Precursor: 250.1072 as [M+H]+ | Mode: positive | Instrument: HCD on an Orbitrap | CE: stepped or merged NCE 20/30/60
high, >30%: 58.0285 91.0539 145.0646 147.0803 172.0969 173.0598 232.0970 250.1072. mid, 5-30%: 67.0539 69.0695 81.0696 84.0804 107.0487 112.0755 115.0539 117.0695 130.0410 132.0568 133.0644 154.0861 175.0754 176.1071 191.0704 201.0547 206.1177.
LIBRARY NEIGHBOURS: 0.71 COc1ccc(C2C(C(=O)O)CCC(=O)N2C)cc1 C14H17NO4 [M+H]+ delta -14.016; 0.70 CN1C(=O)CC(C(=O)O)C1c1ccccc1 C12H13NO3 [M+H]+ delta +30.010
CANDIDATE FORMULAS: C11H17F2NOS (+0.1 ppm), C13H15NO4 (-0.7 ppm), C7H16N5O3P (+3.4 ppm); 6 CHNOPSFCl formulas within 5 ppm
FORMULA: C13H15NO4
RDBE: 7
GROUPS: carboxylic acid; lactam; methoxy; benzene ring
SMILES: N1(C)C(=O)CC(C(=O)O)C1c1cccc(OC)c1
